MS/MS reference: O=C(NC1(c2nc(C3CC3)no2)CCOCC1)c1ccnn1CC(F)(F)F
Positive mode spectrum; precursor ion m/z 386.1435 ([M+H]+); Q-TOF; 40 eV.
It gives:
strong (>30%): 177.0277 [C6H4F3N2O+]
medium (5-30%): 108.0450 123.0558 [C6H7N2O+] 151.0486 [C5H6F3N2+] 157.0219 163.0876 174.0476 [C6H6F2N3O+] 193.0977 [C10H13N2O2+] 246.0855 [C10H11F3N3O+] 258.0852 [C11H11F3N3O+] 276.0968 [C11H13F3N3O2+]
weak (<5%): 82.0655 [C5H8N+] 83.0502 [C5H7O+] 95.0611 127.0308 194.0546 [C6H7F3N3O+]
Ion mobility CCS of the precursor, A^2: 180.7
